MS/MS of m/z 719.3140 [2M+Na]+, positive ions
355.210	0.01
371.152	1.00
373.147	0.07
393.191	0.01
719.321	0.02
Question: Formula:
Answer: C17H24N4O2S
Question: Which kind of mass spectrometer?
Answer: Bruker timsTOF Pro 2
Question: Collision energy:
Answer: 20 eV
Question: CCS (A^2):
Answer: 266.4
